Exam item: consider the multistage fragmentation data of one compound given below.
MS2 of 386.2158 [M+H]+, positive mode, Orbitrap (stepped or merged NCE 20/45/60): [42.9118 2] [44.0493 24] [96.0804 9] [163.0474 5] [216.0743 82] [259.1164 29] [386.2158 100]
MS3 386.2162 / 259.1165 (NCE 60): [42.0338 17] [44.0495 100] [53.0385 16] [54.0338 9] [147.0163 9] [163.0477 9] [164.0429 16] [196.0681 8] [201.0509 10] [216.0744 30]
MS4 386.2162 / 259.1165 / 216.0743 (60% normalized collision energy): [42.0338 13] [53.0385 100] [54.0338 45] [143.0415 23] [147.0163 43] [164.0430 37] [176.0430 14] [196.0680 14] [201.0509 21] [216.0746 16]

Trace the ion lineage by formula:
C18H27F3N5O+, minus C7H13NO gives C11H14F3N4+, minus C2H5N gives C9H9F3N3+
{"formula": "C18H26F3N5O", "smiles": "O=C(CN1CCC(Nc2cc(C(F)(F)F)ncn2)CC1)N1CCCCCC1"}
